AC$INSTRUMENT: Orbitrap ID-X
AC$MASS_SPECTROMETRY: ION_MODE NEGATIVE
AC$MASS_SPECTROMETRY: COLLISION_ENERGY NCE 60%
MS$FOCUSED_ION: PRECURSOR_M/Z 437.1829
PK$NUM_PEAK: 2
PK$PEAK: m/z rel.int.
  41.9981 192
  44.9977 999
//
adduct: [M+HCOO]-
neutral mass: 392.1848
candidate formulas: C22H24N4O3 (-0.4 ppm), C17H25ClN8O (+1.8 ppm), C12H30F2N6O2S2 (+1.8 ppm), C19H33FO3S2 (-2.1 ppm), C17H27F3N4OS (-2.7 ppm); 44 CHNOPSFCl formulas within 5 ppm
formula: C22H24N4O3
fragments: 41.9981 CNO-
smiles: CN(Cc1ccc(C(=O)NC2CC2)cc1)C(=O)c1cccc(N2CCNC2=O)c1
